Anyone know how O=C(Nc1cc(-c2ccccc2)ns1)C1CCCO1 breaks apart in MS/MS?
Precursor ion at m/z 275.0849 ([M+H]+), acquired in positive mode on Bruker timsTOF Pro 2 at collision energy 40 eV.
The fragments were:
30-100%: [177.0486]
5-30%: [150.0381 / 203.0280]
0-5%: [71.0497 / 74.0064 / 160.0224]
